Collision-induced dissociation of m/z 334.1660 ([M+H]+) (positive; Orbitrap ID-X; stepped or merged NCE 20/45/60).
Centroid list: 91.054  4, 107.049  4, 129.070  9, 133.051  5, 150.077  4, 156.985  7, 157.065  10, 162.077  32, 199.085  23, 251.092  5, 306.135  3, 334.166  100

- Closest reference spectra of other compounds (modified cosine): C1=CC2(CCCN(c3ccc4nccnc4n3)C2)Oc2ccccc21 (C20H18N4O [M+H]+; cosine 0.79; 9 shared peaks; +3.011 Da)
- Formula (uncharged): C19H19N5O
- Main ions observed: 251.092 C14H11N4O+, 199.085 C10H9N5+, 162.077 C7H8N5+, 157.065 C11H9O+, 129.070 C10H9+
- Which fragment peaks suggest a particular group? 91.054 = benzyl/tropylium
- Structural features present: benzene ring, piperidine, pyrazole, pyrimidine
- Give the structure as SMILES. N1(c2ncnc3c2cnn3C)CCCC2(C=Cc3ccccc3O2)C1
